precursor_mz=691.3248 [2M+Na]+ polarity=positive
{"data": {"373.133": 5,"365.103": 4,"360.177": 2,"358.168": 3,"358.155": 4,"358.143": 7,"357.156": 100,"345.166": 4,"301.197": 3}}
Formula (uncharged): C21H22N2O2
DBE: 12
Instrument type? Bruker timsTOF Pro 2
CE: stepped 20/40/60 eV
Collision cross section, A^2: 259.2
